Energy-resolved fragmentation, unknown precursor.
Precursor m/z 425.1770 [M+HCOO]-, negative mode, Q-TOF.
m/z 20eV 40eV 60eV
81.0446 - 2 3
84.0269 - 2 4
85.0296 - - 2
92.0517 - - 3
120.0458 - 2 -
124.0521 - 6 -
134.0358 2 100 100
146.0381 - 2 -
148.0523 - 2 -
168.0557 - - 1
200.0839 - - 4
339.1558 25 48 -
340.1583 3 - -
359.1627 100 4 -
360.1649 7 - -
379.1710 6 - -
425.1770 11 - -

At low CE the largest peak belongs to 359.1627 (C17H20FN6O2-); by high CE, 134.0358 (C6H4N3O-) is largest.
Key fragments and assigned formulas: 359.1627 C17H20FN6O2-; 339.1558 C17H19N6O2-; 134.0358 C6H4N3O-
Best-fit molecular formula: C17H22F2N6O2
Can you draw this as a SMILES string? Cn1cc(C(=O)NCC2CCN(C(=O)c3ccnn3CC(F)F)CC2)cn1
